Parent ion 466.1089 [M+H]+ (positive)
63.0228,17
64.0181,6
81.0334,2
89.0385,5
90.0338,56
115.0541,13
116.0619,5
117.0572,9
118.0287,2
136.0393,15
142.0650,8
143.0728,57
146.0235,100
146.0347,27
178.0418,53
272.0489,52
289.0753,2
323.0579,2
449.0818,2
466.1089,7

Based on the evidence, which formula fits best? C23H20ClN5O2S. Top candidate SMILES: O=C(NCCc1c[nH]c2ccc(Cl)cc12)c1cccc(NC(=O)c2nnc(C3CC3)s2)c1. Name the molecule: N-(3-{[2-(5-CHLORO-1H-INDOL-3-YL)ETHYL]CARBAMOYL}PHENYL)-5-CYCLOPROPYL-1,3,4-THIADIAZOLE-2-CARBOXAMIDE. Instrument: Orbitrap ID-X, MSn scans merged into one pseudo-MS2. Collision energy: stepped or merged NCE 20/30/40/60.
